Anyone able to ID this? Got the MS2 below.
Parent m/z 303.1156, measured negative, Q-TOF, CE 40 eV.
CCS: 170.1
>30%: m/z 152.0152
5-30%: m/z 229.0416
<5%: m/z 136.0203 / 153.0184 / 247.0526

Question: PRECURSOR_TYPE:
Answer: [M-H]-
Question: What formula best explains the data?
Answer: C16H17FN2O3
Question: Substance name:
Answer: N-[2-(tert-butoxy)-4-fluorophenyl]-2-oxo-1,2-dihydropyridine-4-carboxamide
Question: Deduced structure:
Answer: CC(C)(C)Oc1cc(F)ccc1NC(=O)c1cc[nH]c(=O)c1
